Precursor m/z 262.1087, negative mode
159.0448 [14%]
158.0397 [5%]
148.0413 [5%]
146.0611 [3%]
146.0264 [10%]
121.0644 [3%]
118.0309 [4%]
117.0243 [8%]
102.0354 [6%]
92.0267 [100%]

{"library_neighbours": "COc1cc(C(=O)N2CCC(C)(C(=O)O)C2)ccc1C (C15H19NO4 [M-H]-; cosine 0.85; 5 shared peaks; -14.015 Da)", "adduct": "[M-H]-", "candidate_formulas": "C14H17NO4 (+0.8 ppm), C12H19F2NOS (+1.7 ppm), C9H18ClN5O2 (+4.1 ppm), C9H17F4NO3 (+5.8 ppm); 14 CHNOPSFCl formulas within 10 ppm", "formula": "C14H17NO4", "precursor_ion": "C14H16NO4-", "smiles": "CCOc1cccc(C(=O)N2CCC(C(=O)O)C2)c1", "instrument": "Bruker timsTOF Pro 2", "collision_energy": "60 eV", "ccs": "173.5"}
